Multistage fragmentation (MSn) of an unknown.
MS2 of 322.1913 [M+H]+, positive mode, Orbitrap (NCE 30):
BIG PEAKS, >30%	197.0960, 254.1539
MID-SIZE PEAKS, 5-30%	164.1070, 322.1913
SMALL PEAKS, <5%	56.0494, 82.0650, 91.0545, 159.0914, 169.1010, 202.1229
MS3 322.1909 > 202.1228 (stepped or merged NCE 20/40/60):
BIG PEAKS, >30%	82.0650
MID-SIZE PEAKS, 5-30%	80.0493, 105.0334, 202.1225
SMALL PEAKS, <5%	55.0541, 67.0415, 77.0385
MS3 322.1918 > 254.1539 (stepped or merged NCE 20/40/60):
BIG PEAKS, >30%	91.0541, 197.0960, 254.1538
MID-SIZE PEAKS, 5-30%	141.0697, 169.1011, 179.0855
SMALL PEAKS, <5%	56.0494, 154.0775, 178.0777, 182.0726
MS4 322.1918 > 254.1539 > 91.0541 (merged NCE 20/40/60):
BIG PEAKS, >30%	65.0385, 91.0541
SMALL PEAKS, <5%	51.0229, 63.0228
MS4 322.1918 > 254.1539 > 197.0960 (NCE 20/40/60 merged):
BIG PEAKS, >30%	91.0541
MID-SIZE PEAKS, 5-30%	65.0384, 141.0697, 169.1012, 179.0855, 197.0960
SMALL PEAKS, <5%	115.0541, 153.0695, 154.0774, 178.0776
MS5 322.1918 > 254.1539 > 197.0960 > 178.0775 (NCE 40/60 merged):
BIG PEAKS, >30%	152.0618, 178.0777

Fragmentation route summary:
C20H24N3O+ -(C3H4N2)-> C17H20NO+ -(C10H13NO)-> C7H7+
C20H24N3O+ -(C3H4N2)-> C17H20NO+ -(C3H7N)-> C14H13O+ -(H3O)-> C14H10+
Formula: C20H23N3O
Smiles: c1ccc(COc2cccc(CNCCCn3ccnc3)c2)cc1
Name: N-[3-(benzyloxy)benzyl]-N-[3-(1H-imidazol-1-yl)propyl]amine
